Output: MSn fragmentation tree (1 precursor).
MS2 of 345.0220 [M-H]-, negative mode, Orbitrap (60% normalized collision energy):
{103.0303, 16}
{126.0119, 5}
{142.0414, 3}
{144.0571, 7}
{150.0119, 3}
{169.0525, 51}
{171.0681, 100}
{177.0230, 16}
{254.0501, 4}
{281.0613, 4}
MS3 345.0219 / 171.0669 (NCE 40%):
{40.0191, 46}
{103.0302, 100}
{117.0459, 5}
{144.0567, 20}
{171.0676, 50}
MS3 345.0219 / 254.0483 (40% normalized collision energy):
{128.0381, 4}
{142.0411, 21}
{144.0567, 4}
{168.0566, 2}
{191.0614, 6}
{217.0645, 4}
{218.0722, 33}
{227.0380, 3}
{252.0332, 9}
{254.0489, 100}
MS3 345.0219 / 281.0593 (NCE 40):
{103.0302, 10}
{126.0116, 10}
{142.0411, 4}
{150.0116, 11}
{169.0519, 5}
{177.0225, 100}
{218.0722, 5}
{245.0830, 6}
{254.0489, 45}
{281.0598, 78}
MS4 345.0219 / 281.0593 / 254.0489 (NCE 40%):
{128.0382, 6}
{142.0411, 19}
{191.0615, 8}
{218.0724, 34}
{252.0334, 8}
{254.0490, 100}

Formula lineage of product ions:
C15H10ClN4O2S-, minus C6H3ClO2S gives C9H7N4-
What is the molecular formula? C15H11ClN4O2S
Suggested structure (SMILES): c1(S(=O)(=O)Nc2ccc(-c3cncnc3)cn2)cccc(Cl)c1
